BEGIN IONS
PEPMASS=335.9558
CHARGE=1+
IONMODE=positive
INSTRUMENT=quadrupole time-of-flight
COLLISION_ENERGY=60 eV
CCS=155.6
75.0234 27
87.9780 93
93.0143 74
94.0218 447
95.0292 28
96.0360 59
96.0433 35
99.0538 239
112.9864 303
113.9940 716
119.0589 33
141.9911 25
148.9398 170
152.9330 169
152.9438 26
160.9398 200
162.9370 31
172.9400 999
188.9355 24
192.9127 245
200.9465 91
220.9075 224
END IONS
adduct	[M+H]+
formula	C8H7BrFN5O2S
smiles	Cn1nnc(NS(=O)(=O)c2ccc(F)cc2Br)n1
